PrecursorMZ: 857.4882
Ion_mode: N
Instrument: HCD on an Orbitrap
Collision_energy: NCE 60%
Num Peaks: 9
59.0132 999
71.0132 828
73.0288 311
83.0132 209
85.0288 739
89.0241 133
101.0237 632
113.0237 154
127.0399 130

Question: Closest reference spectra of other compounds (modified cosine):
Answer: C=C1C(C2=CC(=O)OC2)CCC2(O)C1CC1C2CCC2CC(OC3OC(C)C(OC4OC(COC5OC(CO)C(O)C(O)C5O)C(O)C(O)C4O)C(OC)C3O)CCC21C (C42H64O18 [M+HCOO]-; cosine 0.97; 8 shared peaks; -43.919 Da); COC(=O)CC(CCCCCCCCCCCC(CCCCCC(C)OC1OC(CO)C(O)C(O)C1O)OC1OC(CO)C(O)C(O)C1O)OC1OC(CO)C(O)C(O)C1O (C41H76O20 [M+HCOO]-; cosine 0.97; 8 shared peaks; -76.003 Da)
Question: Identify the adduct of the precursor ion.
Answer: [M+HCOO]-
Question: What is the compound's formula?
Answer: C43H72O14
Question: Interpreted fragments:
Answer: 113.0237 C5H5O3-, 101.0237 C4H5O3-, 89.0241 C3H5O3-, 85.0288 C4H5O2-, 83.0132 C4H3O2-, 73.0288 C3H5O2-, 71.0132 C3H3O2-, 59.0132 C2H3O2-
Question: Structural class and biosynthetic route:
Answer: Terpenoids; Triterpenoids; Oleanane triterpenoids
Question: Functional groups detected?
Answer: alcohol, methoxy, glycoside
Question: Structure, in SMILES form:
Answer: COC1C=C2C3CC(C)(C)CCC3(CO)C(O)CC2(C)C2(C)CCC3C(C)(CO)C(OC4OC(C)C(O)C(OC5OC(CO)C(O)C(O)C5O)C4O)CCC3(C)C12
Question: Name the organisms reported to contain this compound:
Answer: Bupleurum falcatum, Bupleurum scorzonerifolium, Bupleurum marginatum, Bupleurum chinense
